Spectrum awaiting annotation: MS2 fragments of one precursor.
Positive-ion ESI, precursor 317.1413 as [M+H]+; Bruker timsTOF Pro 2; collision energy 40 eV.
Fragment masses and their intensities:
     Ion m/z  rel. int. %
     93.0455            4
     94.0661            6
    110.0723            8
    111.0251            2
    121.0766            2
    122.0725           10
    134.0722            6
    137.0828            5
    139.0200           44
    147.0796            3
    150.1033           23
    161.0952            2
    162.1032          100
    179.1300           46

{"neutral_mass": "316.1336", "precursor_ion": "C16H18FN4O2+", "fragments": "139.0200 C7H4FO2+", "formula": "C16H17FN4O2", "rdbe": "10", "smiles": "O=C(NCc1nnc(C2CC2)n1C1CC1)c1ccc(F)cc1O"}
